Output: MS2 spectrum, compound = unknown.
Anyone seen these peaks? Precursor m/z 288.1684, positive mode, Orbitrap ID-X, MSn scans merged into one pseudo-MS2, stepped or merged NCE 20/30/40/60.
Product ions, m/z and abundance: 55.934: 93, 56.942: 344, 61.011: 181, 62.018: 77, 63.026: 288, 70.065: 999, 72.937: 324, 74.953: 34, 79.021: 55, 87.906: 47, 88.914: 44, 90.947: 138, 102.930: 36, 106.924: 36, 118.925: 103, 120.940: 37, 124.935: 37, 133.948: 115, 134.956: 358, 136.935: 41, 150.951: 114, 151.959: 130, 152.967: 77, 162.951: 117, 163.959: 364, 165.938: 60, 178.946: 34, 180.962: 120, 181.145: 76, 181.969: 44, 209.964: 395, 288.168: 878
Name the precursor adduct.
[M+Na]+
What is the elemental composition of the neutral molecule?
C14H23N3O2
Which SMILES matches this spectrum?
Cc1cc(C2CCCN2C(=O)NCCC(C)C)no1
Best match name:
2-(5-METHYL-1,2-OXAZOL-3-YL)-N-(3-METHYLBUTYL)PYRROLIDINE-1-CARBOXAMIDE
